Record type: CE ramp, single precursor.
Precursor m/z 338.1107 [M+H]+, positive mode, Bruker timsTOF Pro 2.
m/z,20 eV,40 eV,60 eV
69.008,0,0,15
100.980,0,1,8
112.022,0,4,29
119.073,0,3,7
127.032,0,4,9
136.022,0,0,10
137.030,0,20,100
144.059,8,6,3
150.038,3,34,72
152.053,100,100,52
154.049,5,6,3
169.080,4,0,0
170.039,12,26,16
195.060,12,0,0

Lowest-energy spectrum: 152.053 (C8H10NS+) on top. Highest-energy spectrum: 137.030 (C7H7NS+) on top.
FRAGMENTS: 195.060 C9H11N2OS+; 170.039 C6H8N3OS+; 152.053 C8H10NS+; 150.038 C8H8NS+; 137.030 C7H7NS+; 136.022 C7H6NS+; 112.022 C5H6NS+
FORMULA: C14H19N5OS2
SMILES: O=C(Nc1nnc(CCC)s1)NC(c1ncc(C)s1)C1CC1
